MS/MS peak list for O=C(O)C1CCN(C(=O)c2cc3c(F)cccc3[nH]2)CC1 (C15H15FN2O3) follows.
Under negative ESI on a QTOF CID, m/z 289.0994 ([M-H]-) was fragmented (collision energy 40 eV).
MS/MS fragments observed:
134.041 ... 100 / 245.110 ... 35 / 133.034 ... 22 / 114.035 ... 6 / 243.094 ... 5
128.071 ... 4 / 177.048 ... 2
